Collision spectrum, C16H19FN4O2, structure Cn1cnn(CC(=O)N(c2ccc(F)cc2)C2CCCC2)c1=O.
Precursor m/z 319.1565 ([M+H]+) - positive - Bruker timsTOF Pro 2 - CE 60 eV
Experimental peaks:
      m/z (Th)  rel. int. [%]
        95.030              3
       100.051              6
       112.052            100
       124.056             13
       127.036              3
